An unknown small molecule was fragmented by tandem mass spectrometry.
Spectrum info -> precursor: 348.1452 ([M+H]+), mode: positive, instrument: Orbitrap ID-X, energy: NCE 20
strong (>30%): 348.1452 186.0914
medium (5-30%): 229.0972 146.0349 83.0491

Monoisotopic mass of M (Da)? 347.1382
Assign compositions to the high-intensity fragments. 229.0972 C13H13N2O2+, 186.0914 C12H12NO+, 146.0349 C7H4N3O+
Determine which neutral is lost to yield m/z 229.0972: C6H5N3
So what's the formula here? C19H17N5O2
double_bond_equivalents: 14
Functional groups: amide; benzene ring; pyrazole
SMILES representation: Cc1oc(-c2ccccc2)nc1CCNC(=O)c1cnn2ccncc12
